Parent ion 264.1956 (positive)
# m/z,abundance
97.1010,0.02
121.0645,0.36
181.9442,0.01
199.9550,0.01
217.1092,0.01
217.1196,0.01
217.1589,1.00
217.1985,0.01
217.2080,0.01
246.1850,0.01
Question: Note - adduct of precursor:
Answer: [M+H]+
Question: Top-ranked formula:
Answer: C16H25NO2
Question: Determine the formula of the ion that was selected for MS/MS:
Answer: C16H26NO2+
Question: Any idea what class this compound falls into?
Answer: Phenol ethers
Question: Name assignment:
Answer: Emixustat
Question: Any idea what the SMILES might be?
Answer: NCCC(O)c1cccc(OCC2CCCCC2)c1
Question: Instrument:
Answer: Orbitrap ID-X
Question: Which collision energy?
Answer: NCE 20
